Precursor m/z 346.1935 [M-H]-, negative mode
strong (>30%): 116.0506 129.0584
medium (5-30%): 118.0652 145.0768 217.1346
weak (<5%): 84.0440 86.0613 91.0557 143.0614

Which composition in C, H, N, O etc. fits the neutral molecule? C22H25N3O
For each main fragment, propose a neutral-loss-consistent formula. 217.1346 C13H17N2O-; 145.0768 C9H9N2-; 129.0584 C9H7N-; 118.0652 C8H8N-; 116.0506 C8H6N-
Moieties: amide; tertiary amine; benzene ring; indole; piperidine
Best-matching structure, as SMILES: O=C(NCc1cc2ccccc2[nH]1)C1CCN(Cc2ccccc2)CC1
Which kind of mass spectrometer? Bruker timsTOF Pro 2
Which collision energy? 60 eV
CCS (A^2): 198.0
